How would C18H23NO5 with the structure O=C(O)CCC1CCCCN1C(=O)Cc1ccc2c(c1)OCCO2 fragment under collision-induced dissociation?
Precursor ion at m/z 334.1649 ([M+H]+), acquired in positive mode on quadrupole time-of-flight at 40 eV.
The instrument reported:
**major [over 30%]** 140.1079 [C8H14NO+] / 149.0608 [C9H9O2+]
**moderate [5 to 30%]** 158.1185 [C8H16NO2+]
**minor [up to 5%]** 121.0653 [C8H9O+] / 122.0976 [C8H12N+] / 123.0452 [C7H7O2+]
